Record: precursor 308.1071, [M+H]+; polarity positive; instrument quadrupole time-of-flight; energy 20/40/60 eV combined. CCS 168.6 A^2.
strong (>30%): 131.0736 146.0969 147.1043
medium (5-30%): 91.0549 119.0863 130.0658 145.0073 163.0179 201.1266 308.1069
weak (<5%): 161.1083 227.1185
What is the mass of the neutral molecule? 307.0991. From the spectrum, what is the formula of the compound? C14H17N3O3S. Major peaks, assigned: 147.1043 C10H13N+, 146.0969 C10H12N+, 131.0736 C9H9N+. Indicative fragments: 91.0549 = benzyl/tropylium. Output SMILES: Cc1cc2c(cc1C)N(S(=O)(=O)c1c(N)noc1C)CC2. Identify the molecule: 4-[(5,6-dimethyl-2,3-dihydro-1H-indol-1-yl)sulfonyl]-5-methyl-1,2-oxazol-3-amine.
